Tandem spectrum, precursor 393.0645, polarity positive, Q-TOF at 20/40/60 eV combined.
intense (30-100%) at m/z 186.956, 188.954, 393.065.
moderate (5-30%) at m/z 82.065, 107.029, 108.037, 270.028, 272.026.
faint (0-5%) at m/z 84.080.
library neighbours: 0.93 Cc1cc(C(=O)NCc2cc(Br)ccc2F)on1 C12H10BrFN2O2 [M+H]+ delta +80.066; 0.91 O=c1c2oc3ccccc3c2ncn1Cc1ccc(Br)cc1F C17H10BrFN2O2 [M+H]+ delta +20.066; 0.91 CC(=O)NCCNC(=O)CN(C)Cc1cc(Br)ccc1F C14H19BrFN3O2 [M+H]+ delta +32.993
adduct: [M+H]+
formula: C15H22BrFN2O2S
fragments: 270.028 C12H14BrFN+; 186.956 C7H5BrF+; 108.037 C7H5F+
diagnostic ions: 84.080 = tetrahydropyridinium (piperidine type)
smiles: CCCS(=O)(=O)NC1CCN(Cc2ccc(F)c(Br)c2)CC1
